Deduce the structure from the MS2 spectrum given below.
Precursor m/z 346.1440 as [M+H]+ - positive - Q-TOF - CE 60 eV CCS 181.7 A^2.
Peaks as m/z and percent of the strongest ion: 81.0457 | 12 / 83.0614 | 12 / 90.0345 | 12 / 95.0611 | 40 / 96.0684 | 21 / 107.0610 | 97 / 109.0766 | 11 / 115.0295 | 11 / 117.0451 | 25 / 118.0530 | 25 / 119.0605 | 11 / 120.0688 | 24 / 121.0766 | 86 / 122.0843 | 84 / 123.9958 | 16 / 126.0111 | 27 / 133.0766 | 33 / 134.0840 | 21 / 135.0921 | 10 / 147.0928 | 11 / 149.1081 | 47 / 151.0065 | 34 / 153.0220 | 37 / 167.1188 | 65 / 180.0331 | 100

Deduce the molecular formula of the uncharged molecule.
C17H20ClN5O
SMILES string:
n1(C)ccnc1C1OCCCC1CNc1ncc(Cl)c(C)c1C#N
Substance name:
5-chloro-4-methyl-2-({[(2R,3S)-2-(1-methyl-1H-imidazol-2-yl)oxan-3-yl]methyl}amino)pyridine-3-carbonitrile
